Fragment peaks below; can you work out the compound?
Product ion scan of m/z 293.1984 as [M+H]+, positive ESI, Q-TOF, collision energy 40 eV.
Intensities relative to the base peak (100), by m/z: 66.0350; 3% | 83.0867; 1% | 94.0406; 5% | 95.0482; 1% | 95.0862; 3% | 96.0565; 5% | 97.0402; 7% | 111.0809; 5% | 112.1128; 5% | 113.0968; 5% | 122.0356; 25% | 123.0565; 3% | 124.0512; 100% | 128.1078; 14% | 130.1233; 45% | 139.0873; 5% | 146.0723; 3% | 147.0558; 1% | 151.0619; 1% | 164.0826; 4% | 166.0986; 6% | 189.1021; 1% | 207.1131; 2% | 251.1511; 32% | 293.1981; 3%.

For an [M+H]+ ion, the uncharged species has mass 293.1984 - 1.0073 = 292.1911 Da.
10 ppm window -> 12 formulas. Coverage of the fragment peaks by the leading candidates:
C15H24N4O2 +4.1 ppm, 100%
C10H25ClN8 +7.0 ppm, 65%
C8H21FN10O +9.4 ppm, 48%
For C15H24N4O2, m/z 130.1233 corresponds to C7H16NO+; C10H25ClN8 offers no such fragment.
Fragment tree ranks C15H24N4O2 first (+4.1 ppm, RDBE 6).
Consistent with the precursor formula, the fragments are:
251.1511 C12H19N4O2+, loss of propene (C3H6)
166.0986 C8H12N3O+, loss of C7H13NO
130.1233 C7H16NO+, loss of C8H9N3O
128.1078 C7H14NO+, loss of C8H11N3O
124.0512 C5H6N3O+, loss of C10H19NO
122.0356 C5H4N3O+, loss of C10H21NO
112.1128 C7H14N+, loss of C8H11N3O2
Interpreted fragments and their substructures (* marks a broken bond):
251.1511 *Nc1nnccc1C(=O)N1CCC(CCCO)C1
166.0986 *C(=O)c1ccnnc1NC(C)C
130.1233 *N1CCC(CCCO)C1
128.1078 *N1CCC(CCCO)C1
Pretty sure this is C(=O)(c1ccnnc1NC(C)C)N1CCC(CCCO)C1 - formula checks out as C15H24N4O2.
